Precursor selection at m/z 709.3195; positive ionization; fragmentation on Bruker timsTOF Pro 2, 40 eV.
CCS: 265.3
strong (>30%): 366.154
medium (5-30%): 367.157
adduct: [2M+Na]+
formula: C17H21N5O3
fragments: 366.154 C17H21N5NaO3+
